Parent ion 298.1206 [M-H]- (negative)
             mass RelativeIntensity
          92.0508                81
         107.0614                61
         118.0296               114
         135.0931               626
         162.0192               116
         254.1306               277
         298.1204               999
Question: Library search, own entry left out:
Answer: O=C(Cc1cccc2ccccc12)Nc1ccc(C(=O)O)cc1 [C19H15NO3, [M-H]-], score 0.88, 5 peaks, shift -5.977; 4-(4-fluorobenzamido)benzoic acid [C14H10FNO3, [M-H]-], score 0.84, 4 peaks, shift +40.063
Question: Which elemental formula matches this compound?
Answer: C16H17N3O3
Question: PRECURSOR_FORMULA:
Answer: C16H16N3O3-
Question: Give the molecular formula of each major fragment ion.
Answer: 254.1306 C15H16N3O-; 162.0192 C8H4NO3-; 135.0931 C8H11N2-
Question: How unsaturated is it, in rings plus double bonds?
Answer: 10
Question: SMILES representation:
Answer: Cc1ncc(C(=O)Nc2cccc(C(=O)O)c2)c(C(C)C)n1
Question: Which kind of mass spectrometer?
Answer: Bruker timsTOF Pro 2
Question: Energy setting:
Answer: stepped 20/40/60 eV
Question: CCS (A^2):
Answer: 175.0
